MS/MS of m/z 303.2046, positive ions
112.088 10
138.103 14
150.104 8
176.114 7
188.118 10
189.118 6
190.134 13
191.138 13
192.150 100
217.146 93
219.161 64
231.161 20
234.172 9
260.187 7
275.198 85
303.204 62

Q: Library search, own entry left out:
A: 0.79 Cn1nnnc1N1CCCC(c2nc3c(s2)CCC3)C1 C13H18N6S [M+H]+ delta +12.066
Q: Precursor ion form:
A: [M+H]+
Q: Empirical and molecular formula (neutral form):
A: C14H22N8
Q: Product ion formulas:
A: 219.161 C12H19N4+, 217.146 C12H17N4+, 192.150 C11H18N3+, 190.134 C11H16N3+, 188.118 C11H14N3+, 150.104 C8H12N3+, 138.103 C7H12N3+, 112.088 C5H10N3+
Q: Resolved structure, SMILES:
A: CC(C)c1n[nH]c(C2CN(c3nnnn3C)CC2C2CC2)n1
Q: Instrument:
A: Bruker timsTOF Pro 2
Q: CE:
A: 20 eV
Q: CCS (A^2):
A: 170.4
